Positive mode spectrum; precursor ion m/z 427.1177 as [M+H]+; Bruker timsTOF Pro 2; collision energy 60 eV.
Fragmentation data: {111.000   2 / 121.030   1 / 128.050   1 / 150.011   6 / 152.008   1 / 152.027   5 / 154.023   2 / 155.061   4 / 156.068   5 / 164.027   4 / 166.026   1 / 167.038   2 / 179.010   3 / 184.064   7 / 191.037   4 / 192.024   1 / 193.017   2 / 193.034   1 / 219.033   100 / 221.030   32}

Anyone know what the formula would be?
C21H19ClN4O4
Moieties:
ester, amide, methoxy, benzene ring, pyrazole, aryl chloride
Report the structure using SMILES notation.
COC(=O)CNC(=O)c1ccc(NC(=O)c2cnn(-c3cccc(Cl)c3)c2C)cc1
